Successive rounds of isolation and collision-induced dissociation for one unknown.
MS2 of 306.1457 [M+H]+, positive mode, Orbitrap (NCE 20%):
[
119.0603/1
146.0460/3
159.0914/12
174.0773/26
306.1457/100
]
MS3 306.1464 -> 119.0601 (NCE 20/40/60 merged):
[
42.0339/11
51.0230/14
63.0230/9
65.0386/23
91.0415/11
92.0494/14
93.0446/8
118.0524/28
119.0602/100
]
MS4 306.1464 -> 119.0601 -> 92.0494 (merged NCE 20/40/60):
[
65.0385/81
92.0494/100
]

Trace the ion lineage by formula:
C16H16N7+ -(C9H9N5)-> C7H7N2+ -(CHN)-> C6H6N+
1. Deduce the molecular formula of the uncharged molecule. C16H15N7
2. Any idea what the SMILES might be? n1(C2CN(c3ccc4nncn4n3)C2)c(C)nc2ccccc21
